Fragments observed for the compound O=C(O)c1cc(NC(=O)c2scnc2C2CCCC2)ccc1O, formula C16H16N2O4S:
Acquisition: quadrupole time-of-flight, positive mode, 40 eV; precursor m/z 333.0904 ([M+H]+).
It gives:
Tall [30-100%] | 315.080,154.069,180.048
Medium [5-30%] | 271.090,178.032,162.038,112.022,152.053,125.042,163.048,198.092,135.027
Ion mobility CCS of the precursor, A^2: 180.2
